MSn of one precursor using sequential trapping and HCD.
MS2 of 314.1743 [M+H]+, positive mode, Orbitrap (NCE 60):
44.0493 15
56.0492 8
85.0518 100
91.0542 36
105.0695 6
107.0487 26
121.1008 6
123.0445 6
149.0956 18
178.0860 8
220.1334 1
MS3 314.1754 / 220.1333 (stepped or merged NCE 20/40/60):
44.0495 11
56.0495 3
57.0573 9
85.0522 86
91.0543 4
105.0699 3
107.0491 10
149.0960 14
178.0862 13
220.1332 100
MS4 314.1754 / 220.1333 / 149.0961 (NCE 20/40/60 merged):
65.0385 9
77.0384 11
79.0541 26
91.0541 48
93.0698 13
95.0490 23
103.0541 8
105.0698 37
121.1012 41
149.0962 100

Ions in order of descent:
C19H24NO3+, minus C6H6O gives C13H18NO2+, minus C3H5NO gives C10H13O+
- Which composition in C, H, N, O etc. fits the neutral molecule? C19H23NO3
- Compound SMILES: c1(C(C)C)ccc(OCC(=O)NCCOc2ccccc2)cc1
